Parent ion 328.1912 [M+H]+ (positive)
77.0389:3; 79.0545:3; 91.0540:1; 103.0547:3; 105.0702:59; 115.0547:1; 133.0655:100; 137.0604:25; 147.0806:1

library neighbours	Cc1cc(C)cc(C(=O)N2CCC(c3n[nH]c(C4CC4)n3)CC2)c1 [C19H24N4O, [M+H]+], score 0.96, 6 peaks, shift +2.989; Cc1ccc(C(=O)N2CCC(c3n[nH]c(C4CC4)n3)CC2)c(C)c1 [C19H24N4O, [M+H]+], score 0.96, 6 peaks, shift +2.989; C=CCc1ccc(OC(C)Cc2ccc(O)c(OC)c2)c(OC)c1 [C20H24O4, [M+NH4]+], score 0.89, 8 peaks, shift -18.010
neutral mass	327.1834
candidate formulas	C20H25NO3 (+1.5 ppm), C17H26FNO4 (-2.0 ppm), C13H30NO6P (+8.7 ppm), C18H24F3NO (+8.9 ppm), C15H23F2N5O (-9.6 ppm); 28 CHNOPSFCl formulas within 10 ppm
formula	C20H25NO3
precursor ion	C20H26NO3+
fragments	137.0604 C8H9O2+, 133.0655 C9H9O+, 105.0702 C8H9+, 79.0545 C6H7+
diagnostic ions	77.0389 = phenyl
groups	phenol, methoxy, secondary amine, benzene ring
smiles	COc1ccc(CCC(C)NC2CCOc3ccccc32)cc1O
instrument	Bruker timsTOF Pro 2
collision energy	40 eV
ccs	170.5
